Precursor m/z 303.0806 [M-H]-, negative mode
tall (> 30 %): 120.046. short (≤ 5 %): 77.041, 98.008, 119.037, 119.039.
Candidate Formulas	C15H16N2O3S (-0.9 ppm), C12H17FN2O4S (-4.7 ppm), C9H14FN6O3P (+9.8 ppm); 58 CHNOPSFCl formulas within 10 ppm
Formula	C15H16N2O3S
Fragments	120.046 C7H6NO-, 119.037 C7H5NO-
Name	4-{[1-(5-methyl-1,3-thiazol-2-yl)propyl]carbamoyl}benzoic acid
Smiles	CCC(NC(=O)c1ccc(C(=O)O)cc1)c1ncc(C)s1
Instrument	Bruker timsTOF Pro 2
Collision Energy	40 eV
Ccs	186.2
